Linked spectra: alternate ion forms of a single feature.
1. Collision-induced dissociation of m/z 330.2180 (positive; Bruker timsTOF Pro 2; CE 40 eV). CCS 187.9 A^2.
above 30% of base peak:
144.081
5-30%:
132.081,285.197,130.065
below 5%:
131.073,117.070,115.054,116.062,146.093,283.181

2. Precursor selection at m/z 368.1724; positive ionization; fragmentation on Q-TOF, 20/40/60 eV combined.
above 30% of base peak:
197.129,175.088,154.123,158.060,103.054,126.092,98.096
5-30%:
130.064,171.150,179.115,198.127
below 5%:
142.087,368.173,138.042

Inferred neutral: 329.2107 from 330.2180 as [M+H]+, 329.2092 from 368.1724 as [M+K]+
1. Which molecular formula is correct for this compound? C19H27N3O2
2. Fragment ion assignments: from the [M+H]+ precursor, 285.197 C18H25N2O+; 144.081 C10H10N+; 132.081 C9H10N+; 131.073 C9H9N+; 130.065 C9H8N+
3. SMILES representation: NC(=O)C1Cc2ccccc2CN1CC(=O)NCC1CCCCC1
